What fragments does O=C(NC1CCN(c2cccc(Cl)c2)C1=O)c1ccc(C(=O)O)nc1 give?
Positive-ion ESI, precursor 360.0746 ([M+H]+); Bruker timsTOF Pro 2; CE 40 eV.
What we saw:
106.0296	10	C6H4NO+
108.0453	12	C6H6NO+
140.0268	16	C7H7ClN+
147.0560	13	C8H7N2O+
166.0423	18	C9H9ClN+
194.0374	100	C10H9ClNO+
209.0487	45	C10H10ClN2O+
215.0386	48
217.0528	10
231.0329	17
237.0432	80	C11H10ClN2O2+
241.0530	29
243.0329	21
258.0803	13	C14H13ClN3+
259.0279	11
269.0494	41	C15H10ClN2O+
286.0751	48	C15H13ClN3O+
296.0593	13	C16H11ClN3O+
297.0432	18	C16H10ClN2O2+
314.0701	71	C16H13ClN3O2+
Ion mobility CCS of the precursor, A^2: 196.2
